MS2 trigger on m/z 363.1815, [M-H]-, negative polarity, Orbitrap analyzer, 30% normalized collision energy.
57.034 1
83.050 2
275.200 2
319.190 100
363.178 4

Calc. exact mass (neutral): 364.1886
Candidate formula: C20H28O6
What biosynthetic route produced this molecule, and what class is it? Terpenoids; Diterpenoids
Proposed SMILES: C=C1CCC2C(C)(CO)C(O)CCC2(C)C1C=CC(=CC(=O)O)C(=O)O
Name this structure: Andrographic acid
